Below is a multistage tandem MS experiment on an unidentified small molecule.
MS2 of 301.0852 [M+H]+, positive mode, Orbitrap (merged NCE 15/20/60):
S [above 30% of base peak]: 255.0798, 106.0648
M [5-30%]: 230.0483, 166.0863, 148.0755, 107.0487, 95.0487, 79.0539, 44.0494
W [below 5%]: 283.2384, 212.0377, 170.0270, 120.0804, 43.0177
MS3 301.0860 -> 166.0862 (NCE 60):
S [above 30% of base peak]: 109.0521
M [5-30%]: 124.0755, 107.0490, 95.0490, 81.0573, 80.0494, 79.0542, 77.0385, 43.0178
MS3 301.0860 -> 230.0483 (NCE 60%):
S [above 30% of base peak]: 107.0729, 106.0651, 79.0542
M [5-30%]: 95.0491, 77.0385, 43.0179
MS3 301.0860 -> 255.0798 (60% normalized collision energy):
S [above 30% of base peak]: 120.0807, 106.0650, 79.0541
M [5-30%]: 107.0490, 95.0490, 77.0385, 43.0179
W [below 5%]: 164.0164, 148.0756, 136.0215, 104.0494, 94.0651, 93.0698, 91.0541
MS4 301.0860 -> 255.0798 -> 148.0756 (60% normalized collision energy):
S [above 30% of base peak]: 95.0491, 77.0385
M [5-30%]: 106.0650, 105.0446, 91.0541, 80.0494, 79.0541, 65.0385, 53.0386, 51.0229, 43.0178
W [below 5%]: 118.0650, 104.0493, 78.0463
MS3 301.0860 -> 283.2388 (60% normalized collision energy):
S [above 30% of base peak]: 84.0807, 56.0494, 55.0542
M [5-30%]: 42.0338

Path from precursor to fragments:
C12H17N2O5S+ -(C3H5NO)-> C9H12NO4S+
C12H17N2O5S+ -(CH2O2)-> C11H15N2O3S+ -(C2H5NO2S)-> C9H10NO+
FORMULA	C12H16N2O5S
SMILES	CC(=O)Nc1ccc(C)c(S(=O)(=O)N(C)CC(=O)O)c1
